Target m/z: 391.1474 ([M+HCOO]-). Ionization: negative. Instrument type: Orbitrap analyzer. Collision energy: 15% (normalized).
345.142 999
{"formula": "C19H20F2N2O2", "fragments": "345.142 C19H19F2N2O2-", "smiles": "CC(C)(CNC(=O)c1cccc(F)c1)CNC(=O)c1cccc(F)c1"}
